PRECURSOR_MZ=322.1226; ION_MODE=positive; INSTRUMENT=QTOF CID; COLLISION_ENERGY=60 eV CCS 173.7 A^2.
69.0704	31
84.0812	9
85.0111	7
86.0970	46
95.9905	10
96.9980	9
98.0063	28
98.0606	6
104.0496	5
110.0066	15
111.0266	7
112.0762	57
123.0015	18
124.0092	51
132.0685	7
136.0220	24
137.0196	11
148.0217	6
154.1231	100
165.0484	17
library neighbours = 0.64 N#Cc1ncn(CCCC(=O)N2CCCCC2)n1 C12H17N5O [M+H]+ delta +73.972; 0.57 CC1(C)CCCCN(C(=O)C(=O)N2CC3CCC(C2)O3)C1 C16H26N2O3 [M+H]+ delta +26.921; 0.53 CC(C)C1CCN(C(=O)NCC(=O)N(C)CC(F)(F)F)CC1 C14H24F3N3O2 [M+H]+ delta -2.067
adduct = [M+H]+
candidate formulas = C10H22F2NO6P (+0.1 ppm), C15H19N3O3S (+1.9 ppm), C13H16FN7S (-5.8 ppm), C7H18ClF2N7O3 (+7.9 ppm); 51 CHNOPSFCl formulas within 10 ppm
formula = C15H19N3O3S
fragments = 154.1231 C9H16NO+, 124.0092 C5H4N2S+, 112.0762 C6H10NO+
diagnostic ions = 84.0812 = tetrahydropyridinium (piperidine type)
smiles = C1CCCN(C(=O)CCCn2c(-c3cccs3)noc2=O)C1
